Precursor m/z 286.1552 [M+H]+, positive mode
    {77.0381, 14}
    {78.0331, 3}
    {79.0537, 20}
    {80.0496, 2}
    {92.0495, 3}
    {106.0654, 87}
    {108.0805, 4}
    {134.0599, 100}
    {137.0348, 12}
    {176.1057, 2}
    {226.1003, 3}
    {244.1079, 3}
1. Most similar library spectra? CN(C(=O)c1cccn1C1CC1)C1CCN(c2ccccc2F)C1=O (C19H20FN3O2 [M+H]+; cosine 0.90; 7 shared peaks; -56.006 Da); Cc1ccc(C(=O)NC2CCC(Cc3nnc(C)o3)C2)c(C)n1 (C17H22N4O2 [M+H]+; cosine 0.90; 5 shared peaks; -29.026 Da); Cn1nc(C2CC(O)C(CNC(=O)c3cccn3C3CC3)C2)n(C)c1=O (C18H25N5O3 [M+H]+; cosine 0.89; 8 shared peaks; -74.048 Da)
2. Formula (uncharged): C16H19N3O2
3. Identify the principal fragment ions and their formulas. 134.0599 C8H8NO+; 106.0654 C7H8N+; 77.0381 C6H5+
4. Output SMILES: CC(C)Oc1ncccc1NC(=O)c1cccn1C1CC1
5. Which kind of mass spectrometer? Bruker timsTOF Pro 2
6. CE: 20/40/60 eV combined
7. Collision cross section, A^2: 171.2
